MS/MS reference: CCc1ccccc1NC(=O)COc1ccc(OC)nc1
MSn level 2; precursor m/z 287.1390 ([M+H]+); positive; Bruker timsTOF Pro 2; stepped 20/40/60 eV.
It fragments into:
s over 30% at m/z 111.0318 [C5H5NO2+] / 126.0554 [C6H8NO2+] / 287.1396 [C16H19N2O3+].
m 5 to 30% at m/z 83.0365 [C4H5NO+] / 94.0290 [C5H4NO+] / 106.0654 [C7H8N+] / 119.0732 [C8H9N+].
